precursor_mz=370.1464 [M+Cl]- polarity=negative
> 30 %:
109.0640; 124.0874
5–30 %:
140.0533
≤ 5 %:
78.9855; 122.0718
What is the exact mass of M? 335.1780
What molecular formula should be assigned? C16H25N5OS
What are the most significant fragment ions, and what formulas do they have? 140.0533 C7H10NS-, 124.0874 C6H10N3-, 109.0640 C5H7N3-
What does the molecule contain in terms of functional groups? urea, pyrazole, thiazole
What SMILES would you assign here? CCc1cc(NC(=O)NC(C)c2nc(C(C)(C)C)cs2)n(C)n1
MS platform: Orbitrap ID-X
CE: 60% (normalized)
